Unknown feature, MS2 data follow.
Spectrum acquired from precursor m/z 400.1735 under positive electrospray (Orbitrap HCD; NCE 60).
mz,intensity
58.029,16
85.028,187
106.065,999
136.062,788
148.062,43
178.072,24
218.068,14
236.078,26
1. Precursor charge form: [M+H]+
2. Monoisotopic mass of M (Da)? 399.1655
3. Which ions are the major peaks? 148.062 C6H6N5+; 136.062 C5H6N5+; 106.065 C7H8N+; 85.028 C4H5O2+
4. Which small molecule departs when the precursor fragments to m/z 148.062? C12H16N2O4
5. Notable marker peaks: 136.062 = protonated adenine
6. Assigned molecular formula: C18H21N7O4
7. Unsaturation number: 12
8. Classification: Purine nucleosides
9. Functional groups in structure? amide, alcohol, aniline nitrogen, benzene ring, imidazole, pyrimidine
10. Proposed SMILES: CNC(=O)C1OC(n2cnc3c(NCc4ccc(N)cc4)ncnc32)C(O)C1O
11. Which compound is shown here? Ab-meca
